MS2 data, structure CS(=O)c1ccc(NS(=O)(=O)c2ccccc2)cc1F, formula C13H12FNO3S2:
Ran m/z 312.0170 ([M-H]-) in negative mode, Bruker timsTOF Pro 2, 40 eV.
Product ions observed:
77.0403 77
93.0353 30
135.9868 32 C6H2NOS-
141.0018 999 C6H5O2S-
155.9933 64 C6H3FNOS-
249.0264 24 C12H8FNO2S-
265.0224 94
296.9941 483 C12H8FNO3S2-
Collision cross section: 166.9
